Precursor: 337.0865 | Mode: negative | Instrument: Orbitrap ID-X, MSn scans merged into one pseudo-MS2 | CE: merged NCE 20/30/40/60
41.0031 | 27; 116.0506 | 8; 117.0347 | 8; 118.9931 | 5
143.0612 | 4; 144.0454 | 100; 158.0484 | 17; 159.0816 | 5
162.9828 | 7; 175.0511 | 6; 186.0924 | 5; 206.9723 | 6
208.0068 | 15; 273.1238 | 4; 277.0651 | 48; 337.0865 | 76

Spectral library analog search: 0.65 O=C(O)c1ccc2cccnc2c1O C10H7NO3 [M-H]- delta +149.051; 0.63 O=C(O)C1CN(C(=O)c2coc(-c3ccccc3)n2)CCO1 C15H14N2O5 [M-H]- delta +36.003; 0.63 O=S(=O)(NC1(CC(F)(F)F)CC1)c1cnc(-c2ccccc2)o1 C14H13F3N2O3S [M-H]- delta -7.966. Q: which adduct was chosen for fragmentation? [M-H]-. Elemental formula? C15H18N2O5S. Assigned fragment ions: 277.0651 C13H13N2O3S-; 208.0068 C9H6NO3S-; 144.0454 C9H6NO-; 116.0506 C8H6N-; 41.0031 C2HO-. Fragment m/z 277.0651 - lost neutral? C2H4O2. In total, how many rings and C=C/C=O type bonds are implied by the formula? 8. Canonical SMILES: COC(=O)C(NS(=O)(=O)c1cnc(-c2ccccc2)o1)C(C)C.
